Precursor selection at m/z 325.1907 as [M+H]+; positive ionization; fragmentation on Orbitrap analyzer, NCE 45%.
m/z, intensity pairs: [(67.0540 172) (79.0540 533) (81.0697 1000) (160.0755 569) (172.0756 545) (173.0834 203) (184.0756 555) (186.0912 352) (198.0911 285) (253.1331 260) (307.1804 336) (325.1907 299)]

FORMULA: C20H24N2O2
NP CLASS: Alkaloids / Tryptophan alkaloids
SMILES: C=CC1CN2CCC1CC2C(O)c1ccnc2ccc(OC)cc12
